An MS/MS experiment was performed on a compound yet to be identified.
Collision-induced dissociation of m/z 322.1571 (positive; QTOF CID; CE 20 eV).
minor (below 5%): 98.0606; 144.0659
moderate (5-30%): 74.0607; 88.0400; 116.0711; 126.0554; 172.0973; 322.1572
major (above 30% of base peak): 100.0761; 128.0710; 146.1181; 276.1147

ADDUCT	[M+H]+
FORMULA	C16H20FN3O3
GROUPS	nitrile; urea; benzene ring; morpholine; aryl fluoride
SMILES	CCOCC1CN(C(=O)NCc2ccc(C#N)c(F)c2)CCO1
